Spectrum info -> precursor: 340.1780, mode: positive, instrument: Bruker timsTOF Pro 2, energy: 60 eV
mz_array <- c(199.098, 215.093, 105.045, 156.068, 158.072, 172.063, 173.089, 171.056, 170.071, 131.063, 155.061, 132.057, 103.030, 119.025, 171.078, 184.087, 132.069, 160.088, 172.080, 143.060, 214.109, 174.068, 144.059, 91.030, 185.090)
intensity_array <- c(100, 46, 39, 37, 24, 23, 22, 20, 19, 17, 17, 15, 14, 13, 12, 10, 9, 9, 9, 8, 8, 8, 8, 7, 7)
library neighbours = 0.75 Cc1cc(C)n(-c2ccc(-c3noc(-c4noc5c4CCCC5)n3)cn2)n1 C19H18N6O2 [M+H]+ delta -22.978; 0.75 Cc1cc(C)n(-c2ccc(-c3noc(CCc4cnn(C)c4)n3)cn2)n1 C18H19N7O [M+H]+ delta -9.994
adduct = [M+H]+
formula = C18H21N5O2
rdbe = 11
smiles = Cc1cc(C)n(-c2ccc(-c3noc(CC4(O)CCCC4)n3)cn2)n1
